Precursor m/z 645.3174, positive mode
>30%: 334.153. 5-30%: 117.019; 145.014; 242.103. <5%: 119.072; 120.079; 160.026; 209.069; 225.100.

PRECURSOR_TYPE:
[2M+Na]+
Which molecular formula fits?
C18H21N3O2
Major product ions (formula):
334.153 C18H21N3NaO2+; 225.100 C12H14N2NaO+; 120.079 C6H11NNa+
Can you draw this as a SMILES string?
O=C(NC1CCCCC1)c1ncccc1OCc1ccncc1
Instrument:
Bruker timsTOF Pro 2
CE:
60 eV
Collision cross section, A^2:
266.0
